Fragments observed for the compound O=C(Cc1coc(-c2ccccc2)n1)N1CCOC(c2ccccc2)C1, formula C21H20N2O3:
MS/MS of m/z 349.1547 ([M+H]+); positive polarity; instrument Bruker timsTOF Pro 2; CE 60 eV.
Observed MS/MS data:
mz:77.0390 | ab:26 | ann:C6H5+ / mz:91.0549 | ab:11 | ann:C7H7+ / mz:103.0547 | ab:100 | ann:C8H7+ / mz:104.0502 | ab:4 | ann:C7H6N+ / mz:105.0339 | ab:17 | ann:C7H5O+ / mz:105.0702 | ab:6 | ann:C8H9+ / mz:115.0545 | ab:5 | ann:C9H7+ / mz:117.0577 | ab:4 | ann:C8H7N+ / mz:117.0704 | ab:5 | ann:C9H9+ / mz:118.0658 | ab:8 | ann:C8H8N+ / mz:119.0731 | ab:8 | ann:C8H9N+ / mz:120.0811 | ab:8 | ann:C8H10N+ / mz:127.0545 | ab:4 | ann:C10H7+ / mz:128.0625 | ab:8 | ann:C10H8+ / mz:129.0699 | ab:5 | ann:C10H9+ / mz:130.0659 | ab:19 | ann:C9H8N+
CCS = 187.7
